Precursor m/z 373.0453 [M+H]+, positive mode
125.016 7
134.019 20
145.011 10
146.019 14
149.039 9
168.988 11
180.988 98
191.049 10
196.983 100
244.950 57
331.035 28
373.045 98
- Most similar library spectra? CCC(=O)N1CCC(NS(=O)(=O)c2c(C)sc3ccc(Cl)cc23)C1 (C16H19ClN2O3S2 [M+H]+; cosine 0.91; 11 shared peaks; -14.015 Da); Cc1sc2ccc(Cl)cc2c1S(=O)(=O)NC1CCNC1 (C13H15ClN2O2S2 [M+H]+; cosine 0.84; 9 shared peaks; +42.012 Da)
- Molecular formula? C15H17ClN2O3S2
- Can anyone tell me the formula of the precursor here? C15H18ClN2O3S2+
- Give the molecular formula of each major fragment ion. 331.035 C13H16ClN2O2S2+; 244.950 C9H6ClO2S2+; 180.988 C9H6ClS+; 168.988 C8H6ClS+; 146.019 C9H6S+
- Neutral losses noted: C2H2O (ketene) to 331.035
- Top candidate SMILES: C1(NS(=O)(=O)c2c(C)sc3ccc(Cl)cc23)CCN(C(C)=O)C1
- MS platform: Bruker timsTOF Pro 2
- Energy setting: 20/40/60 eV combined
- CCS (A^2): 179.3
